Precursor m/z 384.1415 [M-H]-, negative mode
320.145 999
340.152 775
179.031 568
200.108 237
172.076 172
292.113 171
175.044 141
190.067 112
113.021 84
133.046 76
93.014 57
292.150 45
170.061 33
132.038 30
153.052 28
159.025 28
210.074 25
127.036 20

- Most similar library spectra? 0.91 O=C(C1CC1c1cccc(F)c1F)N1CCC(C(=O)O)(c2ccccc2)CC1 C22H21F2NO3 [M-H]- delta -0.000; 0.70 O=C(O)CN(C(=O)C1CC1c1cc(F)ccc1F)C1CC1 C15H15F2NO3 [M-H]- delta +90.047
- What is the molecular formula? C22H21F2NO3
- Main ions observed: 340.152 C21H20F2NO-, 320.145 C21H19FNO-, 200.108 C13H14NO-, 190.067 C11H9FNO-, 179.031 C10H5F2O-, 175.044 C10H6FNO-, 172.076 C11H10NO-, 113.021 C6H3F2-
- What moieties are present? carboxylic acid, amide, benzene ring, piperidine, aryl fluoride
- Annotation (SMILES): O=C(C1CC1c1cc(F)ccc1F)N1CCC(C(=O)O)(c2ccccc2)CC1
- Name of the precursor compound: 1-[2-(2,5-difluorophenyl)cyclopropanecarbonyl]-4-phenylpiperidine-4-carboxylic acid
- MS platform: Bruker timsTOF Pro 2
- Energy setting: stepped 20/40/60 eV
- CCS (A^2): 210.7
